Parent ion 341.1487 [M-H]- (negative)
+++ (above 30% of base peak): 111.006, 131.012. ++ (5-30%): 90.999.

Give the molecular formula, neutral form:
C17H21F3N2O2
Substructures:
amide; tertiary amine; benzene ring; piperidine; aryl fluoride
Structural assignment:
O=C(NC1CCN(CC2CCOC2)CC1)c1cc(F)c(F)c(F)c1
Instrument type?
Bruker timsTOF Pro 2
Energy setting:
60 eV
CCS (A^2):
185.0
